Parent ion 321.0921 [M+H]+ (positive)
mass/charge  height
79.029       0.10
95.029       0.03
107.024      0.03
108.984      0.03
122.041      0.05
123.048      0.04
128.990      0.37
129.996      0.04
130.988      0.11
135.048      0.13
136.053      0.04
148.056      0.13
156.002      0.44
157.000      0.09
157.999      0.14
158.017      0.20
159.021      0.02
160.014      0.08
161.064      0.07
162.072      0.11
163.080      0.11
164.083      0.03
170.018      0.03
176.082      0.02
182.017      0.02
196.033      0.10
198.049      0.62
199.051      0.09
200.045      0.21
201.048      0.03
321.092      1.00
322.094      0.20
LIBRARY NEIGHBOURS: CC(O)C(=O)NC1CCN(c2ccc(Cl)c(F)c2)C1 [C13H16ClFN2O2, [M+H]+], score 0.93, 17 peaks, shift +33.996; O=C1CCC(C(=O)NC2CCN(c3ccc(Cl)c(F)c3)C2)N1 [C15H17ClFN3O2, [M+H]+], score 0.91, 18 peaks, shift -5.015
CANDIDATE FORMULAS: C7H21ClN6O2S2 (-2.4 ppm), C15H14ClFN4O (+2.5 ppm), C15H16F4OS (-3.0 ppm), C8H19ClFN4O4P (+9.9 ppm); 79 CHNOPSFCl formulas within 10 ppm
FORMULA: C15H14ClFN4O
FRAGMENTS: 198.049 C10H10ClFN+, 156.002 C7H4ClFN+, 128.990 C6H3ClF+
SMILES: O=C(NC1CCN(c2ccc(Cl)c(F)c2)C1)c1cnccn1
INSTRUMENT: Bruker timsTOF Pro 2
COLLISION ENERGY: stepped 20/40/60 eV
CCS: 171.2
